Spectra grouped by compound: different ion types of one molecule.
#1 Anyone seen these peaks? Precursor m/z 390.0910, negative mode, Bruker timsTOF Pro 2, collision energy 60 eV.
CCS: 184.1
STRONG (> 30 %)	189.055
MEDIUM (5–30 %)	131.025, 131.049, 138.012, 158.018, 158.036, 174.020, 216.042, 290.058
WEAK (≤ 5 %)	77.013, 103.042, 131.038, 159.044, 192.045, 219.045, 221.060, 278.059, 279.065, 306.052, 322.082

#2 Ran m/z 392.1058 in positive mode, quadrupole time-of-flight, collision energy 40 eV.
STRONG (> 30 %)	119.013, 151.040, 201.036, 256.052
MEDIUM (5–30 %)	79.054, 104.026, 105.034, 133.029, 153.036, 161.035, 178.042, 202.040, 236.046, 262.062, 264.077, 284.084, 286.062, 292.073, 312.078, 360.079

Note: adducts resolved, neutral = 391.0983 from 390.0910 as [M-H]-, 391.0985 from 392.1058 as [M+H]+.
So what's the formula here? C18H15F2N3O5
Main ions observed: from the [M-H]- precursor, 306.052 C16H8N3O4-, 290.058 C16H8N3O3-, 216.042 C10H6N3O3-, 158.036 C8H4N3O-, 131.025 C7H3N2O-
Structure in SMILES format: COC(=O)c1n[nH]c2ccc(NC(=O)c3ccc(OC(F)F)c(OC)c3)cc12
